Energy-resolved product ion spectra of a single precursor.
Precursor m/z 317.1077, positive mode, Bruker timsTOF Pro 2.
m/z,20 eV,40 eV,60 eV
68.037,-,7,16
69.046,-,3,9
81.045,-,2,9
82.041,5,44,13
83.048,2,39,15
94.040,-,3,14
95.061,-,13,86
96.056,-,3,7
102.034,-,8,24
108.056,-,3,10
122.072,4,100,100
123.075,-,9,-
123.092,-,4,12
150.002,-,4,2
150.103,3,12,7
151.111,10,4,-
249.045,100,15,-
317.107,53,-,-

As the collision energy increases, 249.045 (C10H9N4O2S+) gives way to 122.072 (C6H8N3+) as the dominant ion.
Q: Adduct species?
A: [M+H]+
Q: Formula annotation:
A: C15H16N4O2S
Q: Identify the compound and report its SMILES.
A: S(=O)(=O)(c1cccc(C#N)c1)N(c1cn[nH]c1)C1CCCC1
